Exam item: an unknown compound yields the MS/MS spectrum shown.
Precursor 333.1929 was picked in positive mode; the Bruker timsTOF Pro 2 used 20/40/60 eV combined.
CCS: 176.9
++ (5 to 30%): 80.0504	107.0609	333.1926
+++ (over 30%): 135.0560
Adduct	[M+H]+
Formula	C17H24N4O3
Smiles	CNc1ccc(C(=O)N2CCC(C3CCC(C(N)=O)O3)CC2)cn1
